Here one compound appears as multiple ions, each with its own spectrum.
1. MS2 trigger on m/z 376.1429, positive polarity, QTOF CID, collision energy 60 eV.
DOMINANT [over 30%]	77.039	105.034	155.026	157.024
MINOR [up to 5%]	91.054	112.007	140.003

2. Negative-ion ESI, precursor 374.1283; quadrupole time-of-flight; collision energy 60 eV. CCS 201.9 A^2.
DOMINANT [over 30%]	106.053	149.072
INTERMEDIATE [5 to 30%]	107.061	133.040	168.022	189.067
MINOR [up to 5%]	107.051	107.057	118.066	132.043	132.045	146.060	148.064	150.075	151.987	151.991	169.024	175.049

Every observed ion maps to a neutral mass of 375.1356 from 376.1429 as [M+H]+, 375.1356 from 374.1283 as [M-H]-.
Formula	C19H22ClN3O3
Fragments	from the [M-H]- precursor, 189.067 C10H9N2O2-, 168.022 C8H7ClNO-, 149.072 C8H9N2O-, 133.040 C7H5N2O-, 106.053 C6H6N2-
Smiles	COc1ccc(CN(C)CC(=O)Nc2ccc(NC(C)=O)cc2)cc1Cl
